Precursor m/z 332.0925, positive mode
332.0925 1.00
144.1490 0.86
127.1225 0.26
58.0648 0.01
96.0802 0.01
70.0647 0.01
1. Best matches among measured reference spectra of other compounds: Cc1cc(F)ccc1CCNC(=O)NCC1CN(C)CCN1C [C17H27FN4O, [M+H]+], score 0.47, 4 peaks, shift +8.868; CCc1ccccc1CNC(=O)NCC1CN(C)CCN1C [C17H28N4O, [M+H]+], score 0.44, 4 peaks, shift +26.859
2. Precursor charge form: [M+H]+
3. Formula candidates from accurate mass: C14H19Cl2N3O2 (-0.6 ppm), C10H17ClF3N5S (+2.1 ppm), C10H20ClFN3O4P (-3.5 ppm), C11H20Cl2FN3O3 (-4.1 ppm), C14H15F2NO6 (-4.6 ppm); 37 CHNOPSFCl formulas within 5 ppm
4. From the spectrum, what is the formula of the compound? C14H19Cl2N3O2
5. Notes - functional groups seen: amide, phenol, tertiary amine, benzene ring, piperazine, aryl chloride
6. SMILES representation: Clc1cc(O)c(C(=O)NCC2CN(C)CCN2C)c(Cl)c1
7. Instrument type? Orbitrap ID-X
8. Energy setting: 20% (normalized)
